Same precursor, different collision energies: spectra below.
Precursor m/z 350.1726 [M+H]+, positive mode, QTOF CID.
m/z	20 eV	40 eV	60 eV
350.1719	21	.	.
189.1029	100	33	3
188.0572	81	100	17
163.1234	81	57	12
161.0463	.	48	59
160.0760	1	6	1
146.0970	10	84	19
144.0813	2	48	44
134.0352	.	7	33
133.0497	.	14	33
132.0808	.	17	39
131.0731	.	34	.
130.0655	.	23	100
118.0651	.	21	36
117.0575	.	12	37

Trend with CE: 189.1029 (C11H13N2O+) dominant early, 130.0655 (C9H8N+) dominant late.
From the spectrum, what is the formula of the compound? C18H19N7O. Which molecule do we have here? 4-(pyridin-4-yl)-N-[2-(1H-1,2,4-triazol-1-yl)pyridin-3-yl]piperidine-1-carboxamide. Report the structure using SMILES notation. C1CC(c2ccncc2)CCN1C(=O)Nc1cccnc1-n1cncn1.
